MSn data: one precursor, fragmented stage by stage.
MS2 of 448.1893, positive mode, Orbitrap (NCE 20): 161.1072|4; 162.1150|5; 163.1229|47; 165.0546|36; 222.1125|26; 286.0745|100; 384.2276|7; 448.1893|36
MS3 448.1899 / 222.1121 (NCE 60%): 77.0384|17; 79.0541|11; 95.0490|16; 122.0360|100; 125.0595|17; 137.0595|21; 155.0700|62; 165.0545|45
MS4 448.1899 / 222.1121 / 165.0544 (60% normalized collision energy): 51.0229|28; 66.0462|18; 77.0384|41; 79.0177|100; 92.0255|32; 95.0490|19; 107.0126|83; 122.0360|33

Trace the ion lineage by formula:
C22H30N3O5S+, minus C10H14N2O2S gives C12H16NO3+, minus C3H7N gives C9H9O3+
- Determine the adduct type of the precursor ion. [M+H]+
- State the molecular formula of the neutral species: C22H29N3O5S
- SMILES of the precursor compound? COc1cc(OC)cc(C(=O)NCCCS(=O)(=O)N2CCN(c3ccccc3)CC2)c1
